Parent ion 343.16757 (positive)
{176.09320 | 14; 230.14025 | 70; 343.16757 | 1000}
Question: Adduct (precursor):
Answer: [M+H]+
Question: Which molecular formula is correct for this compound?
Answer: C17H19FN6O
Question: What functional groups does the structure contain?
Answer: pyridine; pyrrolidine; pyrazole; pyrimidine; aryl fluoride
Question: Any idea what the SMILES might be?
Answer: Cc1nc(N2CCC(COc3ccc(F)cn3)C2)c2cnn(C)c2n1
Question: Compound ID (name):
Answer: 2-[(1-{1,6-dimethyl-1H-pyrazolo[3,4-d]pyrimidin-4-yl}pyrrolidin-3-yl)methoxy]-5-fluoropyridine
Question: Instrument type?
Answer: Orbitrap ID-X
Question: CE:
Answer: NCE 20
